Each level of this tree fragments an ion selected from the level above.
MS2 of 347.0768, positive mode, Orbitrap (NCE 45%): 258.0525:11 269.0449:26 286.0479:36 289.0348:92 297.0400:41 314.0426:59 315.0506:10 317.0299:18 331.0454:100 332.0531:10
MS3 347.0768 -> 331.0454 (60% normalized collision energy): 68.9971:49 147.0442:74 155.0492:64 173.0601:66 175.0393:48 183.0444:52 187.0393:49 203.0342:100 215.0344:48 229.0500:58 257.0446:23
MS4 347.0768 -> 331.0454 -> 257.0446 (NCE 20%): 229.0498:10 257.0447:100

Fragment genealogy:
C17H15O8+ -(CH4)-> C16H11O8+ -(C2H2O3)-> C14H9O5+
Q: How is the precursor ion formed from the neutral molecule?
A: [M+H]+
Q: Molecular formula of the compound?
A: C17H14O8
Q: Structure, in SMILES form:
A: COc1c(O)cc2oc(-c3ccc(O)c(O)c3)c(OC)c(=O)c2c1O
Q: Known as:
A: Axillarin
Q: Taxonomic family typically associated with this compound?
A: Asteraceae
